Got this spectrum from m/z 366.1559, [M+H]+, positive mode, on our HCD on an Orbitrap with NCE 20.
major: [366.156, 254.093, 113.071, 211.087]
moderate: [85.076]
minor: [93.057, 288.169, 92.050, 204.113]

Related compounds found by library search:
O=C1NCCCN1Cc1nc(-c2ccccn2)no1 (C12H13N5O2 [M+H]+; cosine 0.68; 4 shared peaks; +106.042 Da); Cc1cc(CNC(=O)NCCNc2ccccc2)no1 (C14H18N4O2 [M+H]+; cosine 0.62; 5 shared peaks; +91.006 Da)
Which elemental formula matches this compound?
C19H19N5O3
Deduce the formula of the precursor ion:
C19H20N5O3+
Annotated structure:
CN1CC(c2nc(-c3cccc(OCc4cccnc4)c3)no2)NCC1=O
